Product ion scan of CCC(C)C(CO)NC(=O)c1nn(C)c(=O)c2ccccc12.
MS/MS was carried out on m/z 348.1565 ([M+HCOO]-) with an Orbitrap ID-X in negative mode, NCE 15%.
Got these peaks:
302.1509, 999; 44.9976, 314; 159.0558, 69; 142.0867, 30
